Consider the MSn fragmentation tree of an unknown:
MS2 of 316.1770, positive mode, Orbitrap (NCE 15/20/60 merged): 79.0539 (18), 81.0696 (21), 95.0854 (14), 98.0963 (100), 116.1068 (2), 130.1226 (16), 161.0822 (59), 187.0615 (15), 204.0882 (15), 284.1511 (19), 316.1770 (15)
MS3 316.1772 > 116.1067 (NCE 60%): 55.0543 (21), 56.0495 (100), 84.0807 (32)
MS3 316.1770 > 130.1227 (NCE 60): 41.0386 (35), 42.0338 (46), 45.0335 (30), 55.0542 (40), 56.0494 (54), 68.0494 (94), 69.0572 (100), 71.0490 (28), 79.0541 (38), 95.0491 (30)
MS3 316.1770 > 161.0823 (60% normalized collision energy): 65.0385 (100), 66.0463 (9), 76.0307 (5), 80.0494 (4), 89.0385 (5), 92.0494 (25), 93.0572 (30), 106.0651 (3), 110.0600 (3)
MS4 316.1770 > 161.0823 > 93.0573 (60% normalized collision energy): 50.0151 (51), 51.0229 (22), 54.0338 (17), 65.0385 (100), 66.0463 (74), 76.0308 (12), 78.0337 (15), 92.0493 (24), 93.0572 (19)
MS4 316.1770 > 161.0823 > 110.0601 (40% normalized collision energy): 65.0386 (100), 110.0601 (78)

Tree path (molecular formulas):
C16H22N5O2+ -(C10H8N4O)-> C6H14NO+
C16H22N5O2+ -(C9H6N4O)-> C7H16NO+
C16H22N5O2+ -(C8H13NO2)-> C8H9N4+ -(C2H2N3)-> C6H7N+
- How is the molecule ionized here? [M+H]+
- Which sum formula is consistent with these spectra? C16H21N5O2
- Annotation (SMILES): COCCC1(CNC(=O)Nc2cccc(-n3ccnn3)c2)CC1
